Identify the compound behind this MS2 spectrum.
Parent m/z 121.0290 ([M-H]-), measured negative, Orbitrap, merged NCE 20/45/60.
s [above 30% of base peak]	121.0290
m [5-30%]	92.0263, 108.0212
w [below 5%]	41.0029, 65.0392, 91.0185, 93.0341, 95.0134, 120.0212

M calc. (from [M-H]-): 121.0290 + 1.0073 = 122.0363 Da
Candidates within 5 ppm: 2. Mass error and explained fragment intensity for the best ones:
C2H7ClN4 +2.9 ppm, 0%
C7H6O2 -4.1 ppm, 100%
Anyone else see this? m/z 92.0263 fits C6H4O- from C7H6O2 but nothing from C2H7ClN4.
Scoring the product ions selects C7H6O2 (mass error -4.1 ppm, RDBE 5).
Major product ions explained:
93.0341 C6H5O-, loss of carbon monoxide (CO)
92.0263 C6H4O-, loss of CHO
91.0185 C6H3O-, loss of formaldehyde (CH2O)
Assign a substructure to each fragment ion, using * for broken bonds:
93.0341 *c1ccc(O)cc1
92.0263 *c1ccc(O)cc1
91.0185 *c1ccc(O)cc1
Class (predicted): Organic oxygen compounds > Organooxygen compounds > Carbonyl compounds
Verdict: 4-hydroxybenzaldehyde, formula C7H6O2, SMILES O=Cc1ccc(O)cc1.
